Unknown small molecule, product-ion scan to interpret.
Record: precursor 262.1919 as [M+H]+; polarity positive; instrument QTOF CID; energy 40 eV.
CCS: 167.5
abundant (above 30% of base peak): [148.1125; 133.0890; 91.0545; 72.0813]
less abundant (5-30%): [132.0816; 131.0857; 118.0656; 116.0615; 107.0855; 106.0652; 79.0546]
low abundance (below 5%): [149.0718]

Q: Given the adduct [M+H]+, what is the neutral mass? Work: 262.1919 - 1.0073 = 261.1846 Da.
There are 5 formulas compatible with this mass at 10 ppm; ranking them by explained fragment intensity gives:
C15H23N3O +2.0 ppm, 100%
C8H20FN9 +7.9 ppm, 79%
C13H28NO2P -4.4 ppm, 24%
C12H24FN3O2 -2.4 ppm, 23%
Second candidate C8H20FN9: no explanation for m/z 149.0718. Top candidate C15H23N3O: C8H9N2O+.
Fragment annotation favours C15H23N3O, with a +2.0 ppm error and RDBE of 6.
Top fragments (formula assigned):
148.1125 C10H14N+, loss of C5H10N2O
133.0890 C9H11N+, loss of C6H13N2O
106.0652 C7H8N+, loss of C8H16N2O
91.0545 C7H7+, loss of C8H17N3O; benzyl/tropylium
72.0813 C4H10N+, loss of C11H14N2O
Give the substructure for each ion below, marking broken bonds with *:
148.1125 *Cc1cccc(NC(C)C)c1
133.0890 *c1cccc(NC(C)C)c1
91.0545 *Cc1cccc(*)c1
72.0813 *N(C)C1CC1
The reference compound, CC(C)Nc1cccc(CNC(=O)N(C)C2CC2)c1, has the formula C15H23N3O.
